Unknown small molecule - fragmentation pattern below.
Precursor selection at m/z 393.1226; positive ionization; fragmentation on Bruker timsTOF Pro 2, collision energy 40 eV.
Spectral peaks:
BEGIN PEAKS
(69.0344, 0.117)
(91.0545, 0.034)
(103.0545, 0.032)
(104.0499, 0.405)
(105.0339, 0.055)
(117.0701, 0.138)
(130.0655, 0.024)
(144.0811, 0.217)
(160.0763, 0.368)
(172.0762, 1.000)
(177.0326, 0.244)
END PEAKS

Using [M+H]+, the arithmetic 393.1226 - 1.0073 gives 392.1153 Da for M.
Accurate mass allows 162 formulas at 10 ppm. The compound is C20H16F4N2O2 (+1.4 ppm, 12 rings plus double bonds).
Fragment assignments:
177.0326 C8H5F4+, loss of C12H12N2O2
172.0762 C11H10NO+, loss of C9H7F4NO
144.0811 C10H10N+, loss of C10H7F4NO2
91.0545 C7H7+, loss of C13H10F4N2O2; benzyl/tropylium
69.0344 C4H5O+, loss of C16H12F4N2O
Structural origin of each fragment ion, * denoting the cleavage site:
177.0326 *Cc1ccc(F)cc1C(F)(F)F
172.0762 *CCc1coc(-c2ccccc2)n1
The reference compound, O=C(Cc1ccc(F)cc1C(F)(F)F)NCCc1coc(-c2ccccc2)n1, has the formula C20H16F4N2O2.
